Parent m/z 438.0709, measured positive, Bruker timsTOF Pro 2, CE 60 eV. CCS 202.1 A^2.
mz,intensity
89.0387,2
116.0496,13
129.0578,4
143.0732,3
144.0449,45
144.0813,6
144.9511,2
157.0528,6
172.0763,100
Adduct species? [M+H]+. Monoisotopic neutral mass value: 437.0635. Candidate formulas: C19H20ClN3O3S2 (+0.4 ppm), C19H14F3N3O4S (-4.8 ppm), C10H16ClF4N9S2 (+9.5 ppm); 306 CHNOPSFCl formulas within 10 ppm. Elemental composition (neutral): C19H20ClN3O3S2. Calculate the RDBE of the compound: 11. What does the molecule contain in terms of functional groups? amide; sulfonamide; benzene ring; indole; piperazine; thiophene; aryl chloride. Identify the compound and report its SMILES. CCn1cc(C(=O)N2CCN(S(=O)(=O)c3ccc(Cl)s3)CC2)c2ccccc21.
